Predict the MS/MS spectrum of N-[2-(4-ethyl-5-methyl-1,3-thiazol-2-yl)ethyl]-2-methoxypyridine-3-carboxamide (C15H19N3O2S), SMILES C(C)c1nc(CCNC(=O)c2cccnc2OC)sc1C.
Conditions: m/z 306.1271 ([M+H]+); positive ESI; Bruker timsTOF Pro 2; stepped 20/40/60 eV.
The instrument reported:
[78.0347,7] [80.0504,2] [136.0399,21]
[139.0457,10] [153.0662,2] [154.0692,100]
[306.1277,23]
